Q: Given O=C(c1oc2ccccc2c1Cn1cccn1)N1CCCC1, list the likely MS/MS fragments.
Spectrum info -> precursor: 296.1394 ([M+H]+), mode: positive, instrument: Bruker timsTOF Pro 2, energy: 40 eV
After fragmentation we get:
strong (>30%): 159.0450 [C10H7O2+]
medium (5-30%): 228.1031 [C14H14NO2+] 131.0499 [C9H7O+] 103.0554 [C8H7+]
weak (<5%): 200.1079 [C13H14NO+] 197.0719 [C12H9N2O+]
CCS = 167.5
